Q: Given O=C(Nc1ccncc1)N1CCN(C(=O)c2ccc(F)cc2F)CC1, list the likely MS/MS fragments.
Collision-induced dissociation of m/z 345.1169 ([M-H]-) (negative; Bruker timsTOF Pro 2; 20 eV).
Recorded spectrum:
tall (over 30%):
225.0845, 345.1178
medium (5 to 30%):
111.0565, 113.0212
short (up to 5%):
93.0457, 205.0777
Collision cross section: 184.4
